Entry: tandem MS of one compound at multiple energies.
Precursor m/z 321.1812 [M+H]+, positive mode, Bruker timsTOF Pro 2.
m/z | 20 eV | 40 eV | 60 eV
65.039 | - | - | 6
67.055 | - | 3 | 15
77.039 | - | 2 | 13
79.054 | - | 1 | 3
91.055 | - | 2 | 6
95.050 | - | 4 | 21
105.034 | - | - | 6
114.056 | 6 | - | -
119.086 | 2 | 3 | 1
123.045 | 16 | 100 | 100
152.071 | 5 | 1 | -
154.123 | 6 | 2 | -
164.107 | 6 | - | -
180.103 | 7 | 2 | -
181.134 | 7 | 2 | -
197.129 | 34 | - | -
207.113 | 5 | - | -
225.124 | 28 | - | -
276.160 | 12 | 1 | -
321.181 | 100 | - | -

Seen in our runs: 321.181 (C17H25N2O4+) tops the low-energy scan, 123.045 (C7H7O2+) tops the high-energy scan.
FRAGMENTS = 276.160 C16H22NO3+; 225.124 C11H17N2O3+; 197.129 C10H17N2O2+; 123.045 C7H7O2+; 95.050 C6H7O+; 77.039 C6H5+; 67.055 C5H7+
FORMULA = C17H24N2O4
SMILES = C1(C(N)=O)CCC(C2CCN(C(=O)c3occc3CC)CC2)O1
